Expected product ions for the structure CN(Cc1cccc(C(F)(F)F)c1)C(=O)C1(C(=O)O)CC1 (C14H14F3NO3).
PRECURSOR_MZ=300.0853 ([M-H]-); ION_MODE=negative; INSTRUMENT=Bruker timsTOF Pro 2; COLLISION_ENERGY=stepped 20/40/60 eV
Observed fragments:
139.055	4
145.028	7	C7H4F3-
159.043	5	C8H6F3-
159.062	5
179.068	22
196.077	7	C13H10NO-
199.074	16
214.049	5	C10H7F3NO-
216.084	16
236.090	30
241.073	44	C12H10F3NO-
256.096	100	C13H13F3NO-
Ion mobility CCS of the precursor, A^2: 167.8
